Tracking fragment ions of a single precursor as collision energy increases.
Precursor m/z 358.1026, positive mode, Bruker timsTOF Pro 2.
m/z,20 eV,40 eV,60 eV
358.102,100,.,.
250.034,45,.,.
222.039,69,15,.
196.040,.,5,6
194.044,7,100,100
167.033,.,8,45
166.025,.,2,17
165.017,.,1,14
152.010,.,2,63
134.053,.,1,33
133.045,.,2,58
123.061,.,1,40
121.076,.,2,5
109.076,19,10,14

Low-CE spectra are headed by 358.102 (C18H17FN3O2S+); high-CE spectra are headed by 194.044 (C10H9FNS+).
1. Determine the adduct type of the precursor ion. [M+H]+
2. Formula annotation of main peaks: 250.034 C12H9FNO2S+; 222.039 C11H9FNOS+; 194.044 C10H9FNS+; 109.076 C6H9N2+
3. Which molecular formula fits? C18H16FN3O2S
4. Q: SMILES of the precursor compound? Cc1cccnc1NC(=O)Cn1c(-c2ccc(F)cc2)c(C)sc1=O
